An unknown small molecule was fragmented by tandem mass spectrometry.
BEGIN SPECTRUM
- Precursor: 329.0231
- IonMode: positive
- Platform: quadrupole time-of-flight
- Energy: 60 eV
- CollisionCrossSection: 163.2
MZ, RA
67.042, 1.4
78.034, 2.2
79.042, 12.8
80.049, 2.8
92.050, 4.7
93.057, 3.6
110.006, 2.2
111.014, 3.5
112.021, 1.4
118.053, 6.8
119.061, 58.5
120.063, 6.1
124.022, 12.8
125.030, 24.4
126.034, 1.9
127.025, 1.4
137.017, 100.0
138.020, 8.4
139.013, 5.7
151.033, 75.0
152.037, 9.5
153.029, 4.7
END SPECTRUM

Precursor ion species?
[M+H]+
Product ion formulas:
151.033 C7H7N2S+; 137.017 C6H5N2S+; 125.030 C6H7NS+; 124.022 C6H6NS+; 119.061 C7H7N2+; 118.053 C7H6N2+; 111.014 C5H5NS+; 79.042 C5H5N+
Which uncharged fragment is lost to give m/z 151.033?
C6H4F2O2S
Q: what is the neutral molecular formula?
C13H10F2N2O2S2
Number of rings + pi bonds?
9
Q: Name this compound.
4-(2,5-difluorobenzenesulfonyl)-2H,3H,4H-pyrido[4,3-b][1,4]thiazine
Report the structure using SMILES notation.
O=S(=O)(c1cc(F)ccc1F)N1CCSc2ccncc21
